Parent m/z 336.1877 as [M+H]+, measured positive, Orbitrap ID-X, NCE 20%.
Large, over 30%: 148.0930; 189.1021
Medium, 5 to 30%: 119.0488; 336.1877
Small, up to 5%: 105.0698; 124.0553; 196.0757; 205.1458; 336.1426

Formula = C18H23F2N3O
Smiles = C1NC(CNC(=O)N2CCC3(CC2)CC3(F)F)Cc2ccccc21
